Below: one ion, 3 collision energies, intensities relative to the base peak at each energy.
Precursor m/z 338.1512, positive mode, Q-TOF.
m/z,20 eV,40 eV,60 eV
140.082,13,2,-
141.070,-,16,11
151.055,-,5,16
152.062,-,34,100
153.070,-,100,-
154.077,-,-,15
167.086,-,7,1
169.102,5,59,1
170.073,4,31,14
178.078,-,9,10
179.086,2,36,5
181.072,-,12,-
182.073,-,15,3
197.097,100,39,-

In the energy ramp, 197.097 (C14H13O+) starts as the base peak and 152.062 (C12H8+) ends as it.
ADDUCT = [M+H]+
FRAGMENTS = 197.097 C14H13O+; 179.086 C14H11+; 178.078 C14H10+; 169.102 C13H13+; 154.077 C12H10+; 153.070 C12H9+; 152.062 C12H8+; 151.055 C12H7+
FORMULA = C19H19N3O3
SMILES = Cc1noc(CNC(=O)C(C)Oc2ccc(-c3ccccc3)cc2)n1
